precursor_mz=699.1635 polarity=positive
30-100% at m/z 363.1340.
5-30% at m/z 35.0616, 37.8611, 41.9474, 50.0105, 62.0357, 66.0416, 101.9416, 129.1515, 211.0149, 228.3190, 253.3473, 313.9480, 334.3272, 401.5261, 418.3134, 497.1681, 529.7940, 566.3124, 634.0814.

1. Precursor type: [2M+Na]+
2. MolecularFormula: C16H19ClN2O2S
3. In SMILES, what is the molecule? COC(CNC(=O)c1ncsc1C(C)C)c1ccc(Cl)cc1
4. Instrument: Bruker timsTOF Pro 2
5. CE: 20/40/60 eV combined
6. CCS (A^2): 250.4
